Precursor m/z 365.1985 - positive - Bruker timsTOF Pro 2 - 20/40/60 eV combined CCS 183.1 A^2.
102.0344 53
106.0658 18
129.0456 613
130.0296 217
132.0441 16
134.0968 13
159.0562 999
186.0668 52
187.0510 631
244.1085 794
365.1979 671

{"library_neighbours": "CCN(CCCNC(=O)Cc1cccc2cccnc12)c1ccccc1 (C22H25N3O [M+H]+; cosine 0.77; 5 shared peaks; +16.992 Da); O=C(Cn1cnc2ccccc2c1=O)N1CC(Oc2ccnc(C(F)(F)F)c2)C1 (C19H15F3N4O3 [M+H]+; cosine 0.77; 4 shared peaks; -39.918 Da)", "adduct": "[M+H]+", "candidate_formulas": "C12H26FN8O2P (+3.3 ppm), C21H24N4O2 (+3.6 ppm), C12H27F3N4O5 (-5.9 ppm), C16H24F4N4O (+7.1 ppm), C13H23F3N8O (-9.5 ppm); 45 CHNOPSFCl formulas within 10 ppm", "formula": "C21H24N4O2", "fragments": "244.1085 C13H14N3O2+, 187.0510 C10H7N2O2+, 159.0562 C9H7N2O+, 130.0296 C8H4NO+, 129.0456 C8H5N2+", "smiles": "CCN(CCCNC(=O)Cn1cnc2ccccc2c1=O)c1ccccc1"}
